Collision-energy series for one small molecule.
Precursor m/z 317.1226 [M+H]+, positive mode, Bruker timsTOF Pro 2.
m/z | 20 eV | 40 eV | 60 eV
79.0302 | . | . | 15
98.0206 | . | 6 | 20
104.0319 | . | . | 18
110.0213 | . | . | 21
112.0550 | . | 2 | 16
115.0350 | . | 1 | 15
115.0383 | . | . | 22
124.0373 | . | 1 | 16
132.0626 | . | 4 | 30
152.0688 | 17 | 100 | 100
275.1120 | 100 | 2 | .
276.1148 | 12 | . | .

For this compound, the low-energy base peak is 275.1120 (C11H14F3N4O+) and the high-energy base peak is 152.0688 (C6H9F3N+).
Question: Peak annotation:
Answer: 275.1120 C11H14F3N4O+; 152.0688 C6H9F3N+; 132.0626 C6H8F2N+; 124.0373 C4H5F3N+; 115.0350 C6H5F2+; 110.0213 C3H3F3N+; 104.0319 C4H4F2N+; 98.0206 C2H3F3N+
Question: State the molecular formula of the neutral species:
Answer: C13H15F3N4O2
Question: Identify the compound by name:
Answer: N-[1-acetyl-6-(trifluoromethyl)piperidin-3-yl]pyrimidine-5-carboxamide
Question: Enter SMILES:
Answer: c1ncncc1C(=O)NC1CCC(C(F)(F)F)N(C(C)=O)C1
